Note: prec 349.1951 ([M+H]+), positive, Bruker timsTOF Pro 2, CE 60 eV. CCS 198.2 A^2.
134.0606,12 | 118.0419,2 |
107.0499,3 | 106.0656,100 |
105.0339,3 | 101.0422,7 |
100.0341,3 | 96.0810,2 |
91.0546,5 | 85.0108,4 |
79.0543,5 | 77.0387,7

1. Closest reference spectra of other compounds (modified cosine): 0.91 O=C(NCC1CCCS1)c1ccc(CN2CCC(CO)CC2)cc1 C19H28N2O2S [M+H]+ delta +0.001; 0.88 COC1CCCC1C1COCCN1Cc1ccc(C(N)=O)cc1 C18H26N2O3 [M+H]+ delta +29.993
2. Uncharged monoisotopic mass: 348.1871
3. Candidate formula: C19H28N2O2S
4. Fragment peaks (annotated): 134.0606 C8H8NO+; 106.0656 C7H8N+; 101.0422 C5H9S+; 91.0546 C7H7+; 77.0387 C6H5+
5. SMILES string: c1cc(C(=O)NC2CCCSC2)ccc1CN1CCC(CO)CC1
